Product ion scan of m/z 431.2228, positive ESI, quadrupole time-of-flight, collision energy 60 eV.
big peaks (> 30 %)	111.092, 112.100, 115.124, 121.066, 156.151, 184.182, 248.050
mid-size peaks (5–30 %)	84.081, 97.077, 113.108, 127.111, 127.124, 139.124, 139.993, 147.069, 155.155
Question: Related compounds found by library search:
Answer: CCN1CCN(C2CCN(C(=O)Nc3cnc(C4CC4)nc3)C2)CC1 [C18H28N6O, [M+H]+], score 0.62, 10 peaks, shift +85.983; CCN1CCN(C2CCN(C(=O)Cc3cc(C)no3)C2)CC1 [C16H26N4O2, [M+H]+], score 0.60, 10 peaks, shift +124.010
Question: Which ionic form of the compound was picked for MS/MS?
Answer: [M+H]+
Question: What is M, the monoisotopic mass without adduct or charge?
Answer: 430.2151
Question: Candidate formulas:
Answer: C21H30N6O2S (+1.0 ppm), C21H27FN6O3 (+6.2 ppm), C17H31F4N4O2P (+8.0 ppm), C26H30N4S (-8.4 ppm); 121 CHNOPSFCl formulas within 10 ppm
Question: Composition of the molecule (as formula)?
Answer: C21H30N6O2S
Question: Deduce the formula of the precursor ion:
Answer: C21H31N6O2S+
Question: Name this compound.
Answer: 3-(4-ethylpiperazin-1-yl)-N-{5-[(3-methoxyphenyl)methyl]-1,3,4-thiadiazol-2-yl}pyrrolidine-1-carboxamide
Question: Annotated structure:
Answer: CCN1CCN(C2CCN(C(=O)Nc3nnc(Cc4cccc(OC)c4)s3)C2)CC1
